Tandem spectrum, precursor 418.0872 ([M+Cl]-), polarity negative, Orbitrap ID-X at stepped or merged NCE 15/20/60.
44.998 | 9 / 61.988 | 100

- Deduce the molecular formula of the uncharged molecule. C16H22ClN5O2S
- What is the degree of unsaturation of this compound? 8
- Elucidated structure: CNS(=O)(=O)C1CCN(Cc2nnc(-c3ccc(Cl)cc3)n2C)CC1
